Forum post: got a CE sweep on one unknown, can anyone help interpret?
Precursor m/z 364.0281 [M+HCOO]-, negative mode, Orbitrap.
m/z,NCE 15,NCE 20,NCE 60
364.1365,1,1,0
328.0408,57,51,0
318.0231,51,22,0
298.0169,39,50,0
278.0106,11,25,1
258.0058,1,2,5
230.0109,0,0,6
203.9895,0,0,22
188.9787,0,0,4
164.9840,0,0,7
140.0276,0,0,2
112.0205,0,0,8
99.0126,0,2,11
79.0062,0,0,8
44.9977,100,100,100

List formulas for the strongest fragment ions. 318.0231 C13H11F3NOS2-, 298.0169 C13H10F2NOS2-
Q: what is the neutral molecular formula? C13H12F3NOS2
Top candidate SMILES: O=C(CCC(F)(F)F)NCc1cc(-c2ccsc2)cs1
